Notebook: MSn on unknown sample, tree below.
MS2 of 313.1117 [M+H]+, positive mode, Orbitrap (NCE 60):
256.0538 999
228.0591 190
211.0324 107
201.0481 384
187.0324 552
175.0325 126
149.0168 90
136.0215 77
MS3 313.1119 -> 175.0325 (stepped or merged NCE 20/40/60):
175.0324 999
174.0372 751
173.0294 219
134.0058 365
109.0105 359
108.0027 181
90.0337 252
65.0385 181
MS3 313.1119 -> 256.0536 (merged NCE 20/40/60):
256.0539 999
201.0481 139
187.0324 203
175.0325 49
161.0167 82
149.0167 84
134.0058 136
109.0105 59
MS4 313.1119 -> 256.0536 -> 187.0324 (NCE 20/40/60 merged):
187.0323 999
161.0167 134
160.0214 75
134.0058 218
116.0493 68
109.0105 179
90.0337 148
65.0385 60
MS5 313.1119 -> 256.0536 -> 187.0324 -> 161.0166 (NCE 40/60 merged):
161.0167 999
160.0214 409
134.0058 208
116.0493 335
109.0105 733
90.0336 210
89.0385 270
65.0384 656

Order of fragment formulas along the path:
C16H17N4OS+ -(C3H7N)-> C13H10N3OS+
Question: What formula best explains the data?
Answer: C16H16N4OS
Question: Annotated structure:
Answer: CC(=NC1CC1)c1c(C)[nH]n(-c2nc3ccccc3s2)c1=O
